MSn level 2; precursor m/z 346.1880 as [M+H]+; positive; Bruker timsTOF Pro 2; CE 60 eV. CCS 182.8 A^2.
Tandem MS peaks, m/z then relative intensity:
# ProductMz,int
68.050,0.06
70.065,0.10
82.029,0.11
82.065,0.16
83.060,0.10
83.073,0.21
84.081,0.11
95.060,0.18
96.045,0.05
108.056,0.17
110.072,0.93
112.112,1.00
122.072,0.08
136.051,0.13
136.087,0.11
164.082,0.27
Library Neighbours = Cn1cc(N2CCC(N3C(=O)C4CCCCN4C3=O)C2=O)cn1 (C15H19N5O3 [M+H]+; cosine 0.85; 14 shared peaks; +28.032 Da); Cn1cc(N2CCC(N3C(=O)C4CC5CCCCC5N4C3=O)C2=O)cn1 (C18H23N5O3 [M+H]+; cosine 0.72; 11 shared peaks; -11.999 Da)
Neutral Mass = 345.1801
Candidate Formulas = C17H23N5O3 (+1.8 ppm), C11H24N9O2P (+4.8 ppm), C10H28N5O6P (+8.7 ppm); 37 CHNOPSFCl formulas within 10 ppm
Formula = C17H23N5O3
Fragments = 164.082 C8H10N3O+, 112.112 C7H14N+, 110.072 C5H8N3+, 95.060 C5H7N2+, 83.073 C5H9N+
Diagnostic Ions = 70.065 = pyrrolinium (proline/pyrrolidine immonium)
Smiles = CCCC12CCCN1C(=O)N(C1CCN(c3cnn(C)c3)C1=O)C2=O
